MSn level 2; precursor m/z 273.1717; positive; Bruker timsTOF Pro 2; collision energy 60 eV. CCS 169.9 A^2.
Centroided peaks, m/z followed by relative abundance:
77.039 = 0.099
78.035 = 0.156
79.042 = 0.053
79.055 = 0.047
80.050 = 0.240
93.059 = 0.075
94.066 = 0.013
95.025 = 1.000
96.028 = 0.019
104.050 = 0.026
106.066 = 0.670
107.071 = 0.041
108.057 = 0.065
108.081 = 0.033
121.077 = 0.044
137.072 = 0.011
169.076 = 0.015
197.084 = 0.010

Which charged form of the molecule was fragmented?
[M+H]+
Mass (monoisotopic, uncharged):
272.1637
Deduce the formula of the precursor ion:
C15H21N4O+
Major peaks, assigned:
106.066 C7H8N+; 95.025 C4H3N2O+; 80.050 C5H6N+
Which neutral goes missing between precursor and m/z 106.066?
C8H13N3O
Identify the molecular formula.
C15H20N4O
What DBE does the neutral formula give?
8
What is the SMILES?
CC(c1cccnc1)N(C)C(=O)c1ccnn1C(C)C
